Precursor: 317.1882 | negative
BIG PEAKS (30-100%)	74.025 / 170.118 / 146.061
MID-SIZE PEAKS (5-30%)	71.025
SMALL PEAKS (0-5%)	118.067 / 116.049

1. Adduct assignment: [M-H]-
2. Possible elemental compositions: C18H26N2O3 (+3.6 ppm), C16H23FN6 (-4.2 ppm), C13H27ClN6O (+6.3 ppm), C12H27N6O2P (+6.8 ppm); 19 CHNOPSFCl formulas within 10 ppm
3. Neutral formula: C18H26N2O3
4. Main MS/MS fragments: 170.118 C9H16NO2-; 146.061 C9H8NO-; 118.067 C8H8N-; 74.025 C2H4NO2-; 71.025 C2H3N2O-
5. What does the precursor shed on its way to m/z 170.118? C9H9NO
6. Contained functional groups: amide, benzene ring
7. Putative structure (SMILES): C1(C)CCCCC1OCC(=O)NC(Cc1ccccc1)C(N)=O
8. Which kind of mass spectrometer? Bruker timsTOF Pro 2
9. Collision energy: 40 eV
10. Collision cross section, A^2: 179.7
